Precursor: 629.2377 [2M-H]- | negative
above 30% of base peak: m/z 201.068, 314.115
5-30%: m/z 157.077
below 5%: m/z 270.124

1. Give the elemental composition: C16H17N3O4
2. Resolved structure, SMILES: C1CN(C(=O)c2ccc(-n3cccn3)c(C)c2)C(C(=O)O)CO1
3. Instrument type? Bruker timsTOF Pro 2
4. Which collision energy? 20/40/60 eV combined
5. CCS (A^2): 240.8
